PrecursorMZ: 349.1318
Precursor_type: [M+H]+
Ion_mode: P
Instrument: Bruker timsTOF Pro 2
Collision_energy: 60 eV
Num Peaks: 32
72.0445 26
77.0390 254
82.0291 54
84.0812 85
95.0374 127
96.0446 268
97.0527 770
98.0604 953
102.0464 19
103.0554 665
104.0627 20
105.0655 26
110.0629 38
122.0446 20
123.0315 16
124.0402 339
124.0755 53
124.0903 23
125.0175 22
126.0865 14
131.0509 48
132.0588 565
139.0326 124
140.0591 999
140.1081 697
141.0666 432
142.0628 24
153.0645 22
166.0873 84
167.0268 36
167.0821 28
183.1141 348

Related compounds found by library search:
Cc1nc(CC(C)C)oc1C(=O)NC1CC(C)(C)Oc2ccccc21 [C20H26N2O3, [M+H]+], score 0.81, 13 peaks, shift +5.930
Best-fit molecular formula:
C18H21ClN2O3
Enter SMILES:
n1c(CC(C)C)oc(C(=O)NC2CCOc3c(Cl)cccc32)c1C
